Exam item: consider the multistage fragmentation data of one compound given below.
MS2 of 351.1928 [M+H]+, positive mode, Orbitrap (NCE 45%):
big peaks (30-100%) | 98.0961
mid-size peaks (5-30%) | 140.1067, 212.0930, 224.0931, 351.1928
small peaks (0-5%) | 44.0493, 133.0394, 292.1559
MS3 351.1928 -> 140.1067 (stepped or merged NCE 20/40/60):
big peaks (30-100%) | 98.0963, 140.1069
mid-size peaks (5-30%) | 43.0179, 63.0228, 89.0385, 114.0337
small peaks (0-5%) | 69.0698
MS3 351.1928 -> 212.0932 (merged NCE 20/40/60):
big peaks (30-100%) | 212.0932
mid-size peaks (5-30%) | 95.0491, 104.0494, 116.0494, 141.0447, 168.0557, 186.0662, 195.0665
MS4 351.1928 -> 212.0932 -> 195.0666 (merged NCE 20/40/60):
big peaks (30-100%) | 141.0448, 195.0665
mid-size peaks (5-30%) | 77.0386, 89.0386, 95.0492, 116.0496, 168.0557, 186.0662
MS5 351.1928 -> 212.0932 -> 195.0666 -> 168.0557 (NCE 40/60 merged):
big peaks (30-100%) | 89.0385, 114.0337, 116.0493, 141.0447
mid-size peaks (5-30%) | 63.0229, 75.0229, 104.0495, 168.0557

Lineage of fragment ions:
C19H23N6O+ -(C11H9N5)-> C8H14NO+
C19H23N6O+ -(C8H13NO)-> C11H10N5+ -(H3N)-> C11H7N4+ -(CHN)-> C10H6N3+
{"formula": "C19H22N6O", "name": "1-(4-{[(9-phenyl-9H-purin-6-yl)amino]methyl}piperidin-1-yl)ethan-1-one", "smiles": "CC(=O)N1CCC(CNc2ncnc3c2ncn3-c2ccccc2)CC1"}
